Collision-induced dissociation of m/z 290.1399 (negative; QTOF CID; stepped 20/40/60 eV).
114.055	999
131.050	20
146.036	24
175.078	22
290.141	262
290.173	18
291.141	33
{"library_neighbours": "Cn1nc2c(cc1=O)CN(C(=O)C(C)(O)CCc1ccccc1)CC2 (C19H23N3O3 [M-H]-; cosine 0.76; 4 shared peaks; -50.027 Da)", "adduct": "[M-H]-", "formula": "C16H21NO4", "smiles": "O(CC)c1ccc(CCC(=O)N2CCCC2C(=O)O)cc1"}
